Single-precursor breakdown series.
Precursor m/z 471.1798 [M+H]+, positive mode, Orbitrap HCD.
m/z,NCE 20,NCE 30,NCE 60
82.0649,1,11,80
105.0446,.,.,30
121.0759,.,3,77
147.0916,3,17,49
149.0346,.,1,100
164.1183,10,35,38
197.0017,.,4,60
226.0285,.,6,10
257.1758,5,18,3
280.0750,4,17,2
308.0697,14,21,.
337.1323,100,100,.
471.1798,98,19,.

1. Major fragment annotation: 337.1323 C15H21N4O3S+; 308.0697 C13H14N3O4S+; 280.0750 C12H14N3O3S+; 257.1758 C15H21N4+; 197.0017 C7H5N2O3S+; 164.1183 C9H14N3+; 147.0916 C9H11N2+; 121.0759 C7H9N2+
2. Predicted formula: C22H26N6O4S
3. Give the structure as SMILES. O=C(C1CCN(S(=O)(=O)c2ccc(-c3ccn[nH]3)o2)CC1)N1CCN(c2ccccn2)CC1
4. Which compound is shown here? 1-(1-{[5-(1H-PYRAZOL-5-YL)FURAN-2-YL]SULFONYL}PIPERIDINE-4-CARBONYL)-4-(PYRIDIN-2-YL)PIPERAZINE
